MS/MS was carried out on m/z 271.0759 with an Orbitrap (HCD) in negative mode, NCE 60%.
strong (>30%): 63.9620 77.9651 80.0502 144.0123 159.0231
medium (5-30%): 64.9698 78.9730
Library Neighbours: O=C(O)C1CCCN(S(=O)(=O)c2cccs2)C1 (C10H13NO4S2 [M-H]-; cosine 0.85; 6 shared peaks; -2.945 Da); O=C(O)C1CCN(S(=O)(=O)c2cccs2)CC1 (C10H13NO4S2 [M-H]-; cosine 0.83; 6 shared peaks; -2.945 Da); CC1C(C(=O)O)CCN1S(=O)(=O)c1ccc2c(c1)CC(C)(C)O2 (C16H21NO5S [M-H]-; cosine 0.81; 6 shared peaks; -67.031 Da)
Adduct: [M-H]-
Candidate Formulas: C11H16N2O4S (+0.4 ppm), C14H13ClN4 (+1.1 ppm), C10H14FN4O2P (-2.4 ppm), C6H11F3N6O3 (-4.8 ppm); 18 CHNOPSFCl formulas within 5 ppm
Formula: C11H16N2O4S
Groups: carboxylic acid, sulfonamide, piperidine
Smiles: Cn1ccc(S(=O)(=O)N2CCC(C(=O)O)CC2)c1
